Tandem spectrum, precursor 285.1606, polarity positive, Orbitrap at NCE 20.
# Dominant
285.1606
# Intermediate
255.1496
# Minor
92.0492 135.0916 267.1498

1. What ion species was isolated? [M+H]+
2. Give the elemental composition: C17H20N2O2
3. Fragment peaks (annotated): 255.1496 C16H19N2O+
4. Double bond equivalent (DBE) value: 9
5. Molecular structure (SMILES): c1cccc(C(CO)C(=O)N(CC)Cc2ccncc2)c1
6. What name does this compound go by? tropicamide
